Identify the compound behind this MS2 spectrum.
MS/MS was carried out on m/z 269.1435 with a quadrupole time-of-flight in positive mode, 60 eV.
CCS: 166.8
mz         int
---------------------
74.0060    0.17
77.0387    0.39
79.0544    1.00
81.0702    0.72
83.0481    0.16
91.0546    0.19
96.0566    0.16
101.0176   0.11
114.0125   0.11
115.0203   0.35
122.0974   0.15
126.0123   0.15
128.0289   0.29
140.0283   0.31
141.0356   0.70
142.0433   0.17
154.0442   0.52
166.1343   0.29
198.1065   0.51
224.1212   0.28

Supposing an [M+H]+ ion, M works out to 269.1435 - 1.0073 = 268.1362 Da.
Mass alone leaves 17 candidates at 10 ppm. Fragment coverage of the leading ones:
C12H20N4OS +1.6 ppm, 100%
C9H18F2N4O3 +5.7 ppm, 65%
C12H17FN4O2 +10.0 ppm, 72%
m/z 128.0289: C4H6N3S+ (C12H20N4OS); unassigned (C12H17FN4O2).
We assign C12H20N4OS, which fits the MS/MS peaks best (+1.6 ppm; RDBE = 5).
The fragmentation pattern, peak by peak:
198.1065 C9H16N3S+, loss of C3H5NO
154.0442 C6H8N3S+, loss of C6H13NO
140.0283 C5H6N3S+, loss of C7H15NO
128.0289 C4H6N3S+, loss of C8H15NO
81.0702 C6H9+, loss of C6H12N4OS
Best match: 2-{[3-(2-cyclopentylethyl)-1H-1,2,4-triazol-5-yl]sulfanyl}propanamide (C12H20N4OS), SMILES CC(Sc1nc(CCC2CCCC2)n[nH]1)C(N)=O
